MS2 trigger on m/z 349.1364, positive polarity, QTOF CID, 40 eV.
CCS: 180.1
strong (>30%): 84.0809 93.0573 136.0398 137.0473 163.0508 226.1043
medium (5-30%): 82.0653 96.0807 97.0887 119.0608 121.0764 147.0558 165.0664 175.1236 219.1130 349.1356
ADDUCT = [M+H]+
FORMULA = C18H18F2N2O3
SMILES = O=C(O)c1cccnc1CN1CCC(Oc2ccc(F)cc2F)CC1
